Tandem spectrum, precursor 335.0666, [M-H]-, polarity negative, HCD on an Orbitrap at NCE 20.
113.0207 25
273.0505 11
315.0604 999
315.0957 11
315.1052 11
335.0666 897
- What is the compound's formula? C16H14F2N2O2S
- In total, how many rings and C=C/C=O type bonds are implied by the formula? 10
- Enter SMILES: CC1(C)CC(=O)c2sc(NC(=O)c3c(F)cccc3F)nc2C1
